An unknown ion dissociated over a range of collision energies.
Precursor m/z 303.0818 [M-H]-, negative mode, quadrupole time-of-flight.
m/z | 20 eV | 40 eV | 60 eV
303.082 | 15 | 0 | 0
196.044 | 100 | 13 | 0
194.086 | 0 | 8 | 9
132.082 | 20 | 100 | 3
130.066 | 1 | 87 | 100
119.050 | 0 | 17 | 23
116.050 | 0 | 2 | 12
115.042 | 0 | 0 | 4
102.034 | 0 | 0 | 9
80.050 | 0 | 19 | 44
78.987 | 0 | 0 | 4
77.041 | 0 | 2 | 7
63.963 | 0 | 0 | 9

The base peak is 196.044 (C9H10NO2S-) when the collision energy is low and 130.066 (C9H8N-) when it is high.
Formula	C15H16N2O3S
Smiles	Cc1[nH]ccc1C(=O)N(C)C1CS(=O)(=O)c2ccccc21
